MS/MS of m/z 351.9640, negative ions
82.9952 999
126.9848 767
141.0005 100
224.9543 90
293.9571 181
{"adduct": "[M-H]-", "formula": "C14H12BrNO3S", "precursor_ion": "C14H11BrNO3S-", "smiles": "O=C(COC(=O)c1ccsc1)NCc1ccc(Br)cc1", "instrument": "Orbitrap ID-X", "collision_energy": "merged NCE 15/20/60"}
